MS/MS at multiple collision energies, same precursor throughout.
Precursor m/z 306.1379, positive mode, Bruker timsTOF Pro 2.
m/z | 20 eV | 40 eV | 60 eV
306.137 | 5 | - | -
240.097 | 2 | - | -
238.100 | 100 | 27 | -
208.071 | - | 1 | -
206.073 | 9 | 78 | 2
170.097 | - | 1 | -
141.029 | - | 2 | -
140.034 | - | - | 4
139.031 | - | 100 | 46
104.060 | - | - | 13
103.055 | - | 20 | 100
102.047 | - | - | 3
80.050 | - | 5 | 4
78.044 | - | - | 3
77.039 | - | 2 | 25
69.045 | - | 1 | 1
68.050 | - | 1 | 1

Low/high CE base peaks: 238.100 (C13H17ClNO+) / 103.055 (C8H7+).
- Adduct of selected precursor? [M+H]+
- Top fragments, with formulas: 238.100 C13H17ClNO+, 206.073 C12H13ClN+, 139.031 C8H8Cl+, 103.055 C8H7+, 77.039 C6H5+
- Formula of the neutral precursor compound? C16H20ClN3O
- Proposed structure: COC1CC(c2ncc[nH]2)N(CCc2cccc(Cl)c2)C1
